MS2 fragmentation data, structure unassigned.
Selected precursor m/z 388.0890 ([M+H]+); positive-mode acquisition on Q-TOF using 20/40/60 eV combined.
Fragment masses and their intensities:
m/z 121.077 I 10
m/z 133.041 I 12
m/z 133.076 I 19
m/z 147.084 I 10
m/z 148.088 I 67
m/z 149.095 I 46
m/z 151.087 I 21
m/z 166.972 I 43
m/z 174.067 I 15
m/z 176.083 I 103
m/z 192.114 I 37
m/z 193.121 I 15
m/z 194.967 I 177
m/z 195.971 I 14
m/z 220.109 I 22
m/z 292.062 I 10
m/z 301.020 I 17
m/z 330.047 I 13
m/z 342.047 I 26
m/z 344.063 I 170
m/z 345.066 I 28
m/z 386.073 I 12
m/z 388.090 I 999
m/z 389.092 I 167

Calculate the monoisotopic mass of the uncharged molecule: 387.0808. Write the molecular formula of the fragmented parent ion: C19H19ClN3O2S+. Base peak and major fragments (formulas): 344.063 C17H15ClN3OS+, 194.967 C9H4ClOS+, 192.114 C10H14N3O+, 166.972 C8H4ClS+, 148.088 C8H10N3+. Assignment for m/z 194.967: C9H4ClOS+. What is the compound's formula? C19H18ClN3O2S. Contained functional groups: amide; aniline nitrogen; benzene ring; pyridine; morpholine; thiophene; aryl chloride. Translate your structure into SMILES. Cc1nc(N2CCOCC2)ccc1NC(=O)c1sc2ccccc2c1Cl.
